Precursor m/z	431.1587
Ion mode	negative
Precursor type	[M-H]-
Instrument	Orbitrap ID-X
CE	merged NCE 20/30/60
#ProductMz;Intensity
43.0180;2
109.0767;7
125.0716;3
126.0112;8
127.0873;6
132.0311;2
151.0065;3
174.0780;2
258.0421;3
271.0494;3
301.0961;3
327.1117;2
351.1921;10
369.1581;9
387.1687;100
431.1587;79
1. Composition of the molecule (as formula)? C20H25ClN6O3
2. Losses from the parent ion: CO2 (carbon dioxide) to 387.1687
3. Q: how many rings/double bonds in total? 11
4. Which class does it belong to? Purines and purine derivatives
5. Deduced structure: CC(C)C(CO)Nc1nc(Nc2ccc(C(=O)O)c(Cl)c2)c2ncn(C(C)C)c2n1
6. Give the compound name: Purvalanol B
